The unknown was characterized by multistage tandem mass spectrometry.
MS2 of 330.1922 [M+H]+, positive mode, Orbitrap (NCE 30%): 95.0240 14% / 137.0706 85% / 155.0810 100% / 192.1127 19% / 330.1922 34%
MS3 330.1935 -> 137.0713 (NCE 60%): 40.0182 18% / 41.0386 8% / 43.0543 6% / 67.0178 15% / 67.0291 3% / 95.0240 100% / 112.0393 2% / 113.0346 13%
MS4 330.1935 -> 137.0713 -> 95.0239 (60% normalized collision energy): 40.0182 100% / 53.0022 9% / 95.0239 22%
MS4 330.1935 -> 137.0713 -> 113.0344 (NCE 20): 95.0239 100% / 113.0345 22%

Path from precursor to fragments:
C17H24N5O2+ -(C10H15N3O)-> C7H9N2O+ -(C3H6)-> C4H3N2O+
Formula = C17H23N5O2
Smiles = CC(C)n1ccc(C(=O)N(C)c2ccc(N3CCOCC3)nc2)n1
